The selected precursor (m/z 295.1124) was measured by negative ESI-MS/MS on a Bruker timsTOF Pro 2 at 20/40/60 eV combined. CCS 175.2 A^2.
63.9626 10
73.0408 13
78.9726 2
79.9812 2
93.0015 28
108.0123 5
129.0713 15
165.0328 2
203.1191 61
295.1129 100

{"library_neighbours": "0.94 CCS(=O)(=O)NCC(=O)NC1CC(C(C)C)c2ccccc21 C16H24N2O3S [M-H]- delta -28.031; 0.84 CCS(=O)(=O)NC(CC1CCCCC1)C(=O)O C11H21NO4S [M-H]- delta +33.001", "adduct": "[M-H]-", "formula": "C14H20N2O3S", "precursor_ion": "C14H19N2O3S-", "fragments": "203.1191 C12H15N2O-; 129.0713 C10H9-; 93.0015 C2H5O2S-; 73.0408 C2H5N2O-; 63.9626 O2S-", "rdbe": "6", "smiles": "CCS(=O)(=O)NCC(=O)NC1CCc2c(C)cccc21", "name": "2-ethanesulfonamido-N-(4-methyl-2,3-dihydro-1H-inden-1-yl)acetamide"}
